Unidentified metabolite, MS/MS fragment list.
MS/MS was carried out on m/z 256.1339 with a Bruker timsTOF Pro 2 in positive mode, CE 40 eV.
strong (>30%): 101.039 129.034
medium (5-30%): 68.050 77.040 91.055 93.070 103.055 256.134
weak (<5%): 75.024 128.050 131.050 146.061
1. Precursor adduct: [M+H]+
2. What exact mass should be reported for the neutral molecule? 255.1259
3. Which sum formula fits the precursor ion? C16H18NO2+
4. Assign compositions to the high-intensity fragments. 129.034 C9H5O+, 103.055 C8H7+, 101.039 C8H5+, 93.070 C7H9+, 91.055 C7H7+, 77.040 C6H5+, 75.024 C6H3+, 68.050 C4H6N+
5. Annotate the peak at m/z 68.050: C4H6N+
6. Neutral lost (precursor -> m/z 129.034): C7H13NO
7. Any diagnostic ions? 77.040 = phenyl
8. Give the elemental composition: C16H17NO2
9. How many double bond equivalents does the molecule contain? 9
10. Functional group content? amide; alcohol; benzene ring; piperidine; pyrrolidine; alkyne
11. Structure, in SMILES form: C#Cc1ccc(C(=O)N2C3CCC2CC(O)C3)cc1
